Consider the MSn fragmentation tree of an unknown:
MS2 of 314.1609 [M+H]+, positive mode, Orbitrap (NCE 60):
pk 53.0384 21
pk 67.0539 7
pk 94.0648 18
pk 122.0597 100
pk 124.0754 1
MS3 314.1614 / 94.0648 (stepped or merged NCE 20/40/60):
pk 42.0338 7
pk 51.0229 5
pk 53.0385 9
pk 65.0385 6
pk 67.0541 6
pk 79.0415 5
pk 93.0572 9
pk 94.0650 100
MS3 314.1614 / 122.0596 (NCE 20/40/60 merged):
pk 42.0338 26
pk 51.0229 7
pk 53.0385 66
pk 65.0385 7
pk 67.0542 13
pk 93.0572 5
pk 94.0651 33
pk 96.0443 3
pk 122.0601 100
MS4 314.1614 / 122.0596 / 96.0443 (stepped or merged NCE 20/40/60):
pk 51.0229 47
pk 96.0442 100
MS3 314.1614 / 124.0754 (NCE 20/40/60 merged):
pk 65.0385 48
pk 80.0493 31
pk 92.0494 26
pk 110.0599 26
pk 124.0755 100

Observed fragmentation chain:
C16H20N5O2+, minus C10H12N4O2 gives C6H8N+
C16H20N5O2+, minus C9H12N4O gives C7H8NO+, minus C2H2 gives C5H6NO+
C16H20N5O2+, minus C9H10N4O gives C7H10NO+
Q: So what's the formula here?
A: C16H19N5O2
Q: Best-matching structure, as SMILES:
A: c1nccnc1C(=O)NC1CCN(Cc2ccc(OC)nc2)C1
Q: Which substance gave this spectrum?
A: N-{1-[(6-METHOXYPYRIDIN-3-YL)METHYL]PYRROLIDIN-3-YL}PYRAZINE-2-CARBOXAMIDE
